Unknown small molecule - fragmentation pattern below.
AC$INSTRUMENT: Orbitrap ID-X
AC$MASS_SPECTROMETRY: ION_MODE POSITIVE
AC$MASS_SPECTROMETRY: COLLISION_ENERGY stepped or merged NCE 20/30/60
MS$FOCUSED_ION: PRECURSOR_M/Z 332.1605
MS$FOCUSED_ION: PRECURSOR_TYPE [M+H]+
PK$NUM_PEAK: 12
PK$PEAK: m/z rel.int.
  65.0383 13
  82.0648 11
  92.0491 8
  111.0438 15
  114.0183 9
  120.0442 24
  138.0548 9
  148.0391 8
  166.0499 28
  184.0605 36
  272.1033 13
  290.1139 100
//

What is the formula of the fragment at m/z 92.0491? C6H6N+. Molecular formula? C17H21N3O4. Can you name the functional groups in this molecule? amide; pyridine. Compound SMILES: C(NC(=O)c1ncoc1C1CCCO1)c1ccnc(OC(C)C)c1. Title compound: 5-(oxolan-2-yl)-N-{[2-(propan-2-yloxy)pyridin-4-yl]methyl}-1,3-oxazole-4-carboxamide.
